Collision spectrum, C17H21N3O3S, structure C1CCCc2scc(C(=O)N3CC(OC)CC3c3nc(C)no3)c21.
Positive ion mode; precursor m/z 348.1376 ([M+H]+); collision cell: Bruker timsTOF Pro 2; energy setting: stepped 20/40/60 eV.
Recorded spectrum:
91.055 21
97.011 59
103.055 52
135.027 29
137.042 111
165.037 1000
167.034 53
348.138 28
